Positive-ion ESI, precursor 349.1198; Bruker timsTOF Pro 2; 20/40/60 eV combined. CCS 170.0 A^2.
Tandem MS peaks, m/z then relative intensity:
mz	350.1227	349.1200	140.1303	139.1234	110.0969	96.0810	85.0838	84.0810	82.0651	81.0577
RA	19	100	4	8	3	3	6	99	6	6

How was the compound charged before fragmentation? [M+H]+. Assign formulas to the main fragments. 140.1303 C8H16N2+, 139.1234 C8H15N2+, 110.0969 C7H12N+, 96.0810 C6H10N+, 84.0810 C5H10N+, 82.0651 C5H8N+, 81.0577 C5H7N+. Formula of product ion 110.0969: C7H12N+. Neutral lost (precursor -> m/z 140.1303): C7H4F3O2S. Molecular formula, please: C15H19F3N2O2S. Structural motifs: tertiary amine, sulfonamide, benzene ring, piperazine, pyrrolidine, trifluoromethyl. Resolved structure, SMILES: C12CCCN1CC(C)N(S(=O)(=O)c1ccccc1C(F)(F)F)C2.
